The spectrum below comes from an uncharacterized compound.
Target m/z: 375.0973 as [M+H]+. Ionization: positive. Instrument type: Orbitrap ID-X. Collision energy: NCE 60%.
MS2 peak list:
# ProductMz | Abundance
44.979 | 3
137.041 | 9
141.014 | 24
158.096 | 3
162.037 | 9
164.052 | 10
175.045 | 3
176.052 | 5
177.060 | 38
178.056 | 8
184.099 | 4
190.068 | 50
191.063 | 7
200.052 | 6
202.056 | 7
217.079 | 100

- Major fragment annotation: 217.079 C12H13N2S+, 190.068 C11H12NS+, 164.052 C9H10NS+, 162.037 C9H8NS+, 141.014 C7H3F2O+
- Fragment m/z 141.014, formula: C7H3F2O+
- Molecular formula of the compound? C19H16F2N2O2S
- Key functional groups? ester, aniline nitrogen, benzene ring, thiazole, aryl fluoride
- Deduced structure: Cc1ccc(C)c2sc(N3CC(OC(=O)c4c(F)cccc4F)C3)nc12
